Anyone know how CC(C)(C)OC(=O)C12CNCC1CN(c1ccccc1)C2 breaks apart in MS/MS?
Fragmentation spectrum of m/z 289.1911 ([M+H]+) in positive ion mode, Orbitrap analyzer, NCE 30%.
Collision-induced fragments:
{233.1288, 1000 = C13H17N2O2+ / 215.1182, 292 = C13H15N2O+ / 186.0915, 268 = C12H12NO+ / 110.0600, 39 = C6H8NO+ / 82.0650, 44 = C5H8N+ / 57.0698, 20 = C4H9+ / 44.0494, 22 = C2H6N+}
